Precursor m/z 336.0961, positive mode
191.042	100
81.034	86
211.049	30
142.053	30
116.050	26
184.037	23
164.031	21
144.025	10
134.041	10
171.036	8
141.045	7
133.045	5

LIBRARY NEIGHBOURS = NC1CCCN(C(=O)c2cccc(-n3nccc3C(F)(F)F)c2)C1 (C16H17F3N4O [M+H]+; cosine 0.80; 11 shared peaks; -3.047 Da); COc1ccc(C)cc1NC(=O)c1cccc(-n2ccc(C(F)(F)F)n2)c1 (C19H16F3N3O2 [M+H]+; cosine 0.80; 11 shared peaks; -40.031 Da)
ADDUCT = [M+H]+
FORMULA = C16H12F3N3O2
NAME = N-[(furan-3-yl)methyl]-3-[5-(trifluoromethyl)-1H-pyrazol-1-yl]benzamide
SMILES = N(Cc1ccoc1)C(=O)c1cccc(-n2nccc2C(F)(F)F)c1
INSTRUMENT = Bruker timsTOF Pro 2
COLLISION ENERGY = 60 eV
CCS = 174.3
